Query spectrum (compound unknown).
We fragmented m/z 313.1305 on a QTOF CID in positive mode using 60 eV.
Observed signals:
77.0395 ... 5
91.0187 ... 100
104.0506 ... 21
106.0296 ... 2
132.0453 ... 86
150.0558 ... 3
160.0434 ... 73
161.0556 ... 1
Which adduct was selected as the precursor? [M+H]+. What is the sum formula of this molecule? C16H16N4O3. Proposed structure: Cc1nc2cc(C(=O)NC3CC(O)C3n3cccn3)ccc2o1.
